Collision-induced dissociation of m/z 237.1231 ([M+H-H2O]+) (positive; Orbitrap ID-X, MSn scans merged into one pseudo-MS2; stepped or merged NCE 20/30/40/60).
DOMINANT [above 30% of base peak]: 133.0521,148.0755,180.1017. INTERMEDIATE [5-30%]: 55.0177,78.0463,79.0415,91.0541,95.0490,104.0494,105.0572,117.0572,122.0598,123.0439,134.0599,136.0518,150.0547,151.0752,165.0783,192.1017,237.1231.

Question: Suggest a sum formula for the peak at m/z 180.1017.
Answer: C10H14NO2+
Question: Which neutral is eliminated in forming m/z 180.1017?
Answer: C2H3NO
Question: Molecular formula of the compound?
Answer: C12H18N2O4
Question: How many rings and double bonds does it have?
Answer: 5
Question: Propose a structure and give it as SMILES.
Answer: COc1ccc(OC)c(C(O)CNC(=O)CN)c1
Question: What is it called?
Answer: midodrine
